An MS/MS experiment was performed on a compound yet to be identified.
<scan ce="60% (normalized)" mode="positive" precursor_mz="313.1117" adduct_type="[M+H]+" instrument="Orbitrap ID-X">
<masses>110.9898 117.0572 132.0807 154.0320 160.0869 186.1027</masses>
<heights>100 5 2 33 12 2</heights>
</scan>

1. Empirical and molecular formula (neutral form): C16H16N4OS
2. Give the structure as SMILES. Cc1cc(-c2cccnc2)nn1CCNC(=O)c1ccsc1
